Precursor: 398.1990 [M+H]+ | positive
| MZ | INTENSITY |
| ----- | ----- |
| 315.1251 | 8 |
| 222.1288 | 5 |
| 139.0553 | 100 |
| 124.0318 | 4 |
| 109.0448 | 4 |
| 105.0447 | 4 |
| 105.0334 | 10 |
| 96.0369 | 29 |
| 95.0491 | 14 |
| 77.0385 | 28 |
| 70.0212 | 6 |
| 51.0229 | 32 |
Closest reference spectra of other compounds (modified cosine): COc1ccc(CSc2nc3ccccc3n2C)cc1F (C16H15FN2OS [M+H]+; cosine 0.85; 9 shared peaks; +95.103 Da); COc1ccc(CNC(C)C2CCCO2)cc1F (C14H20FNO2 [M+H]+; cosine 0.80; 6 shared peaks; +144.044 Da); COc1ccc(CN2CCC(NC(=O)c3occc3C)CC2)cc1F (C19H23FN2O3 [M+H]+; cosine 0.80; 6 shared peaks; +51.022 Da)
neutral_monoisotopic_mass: 397.1914
Formulas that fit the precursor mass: C21H24FN5O2 (+0.8 ppm), C20H31NO5S (-1.4 ppm), C10H27ClF3N9O2 (-2.8 ppm), C17H33Cl2N3O3 (+4.6 ppm); 35 CHNOPSFCl formulas within 5 ppm
Based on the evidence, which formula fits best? C21H24FN5O2
Fragment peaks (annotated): 139.0553 C8H8FO+, 96.0369 C6H5F+, 95.0491 C6H7O+, 77.0385 C6H5+, 51.0229 C4H3+
Product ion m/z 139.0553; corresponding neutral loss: C13H17N5O
Structure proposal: COc1ccc(CN2CCC(Oc3ncc(-c4cnn(C)c4)cn3)CC2)cc1F
Instrument: Orbitrap ID-X, MSn scans merged into one pseudo-MS2
Collision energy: stepped or merged NCE 20/30/40/60
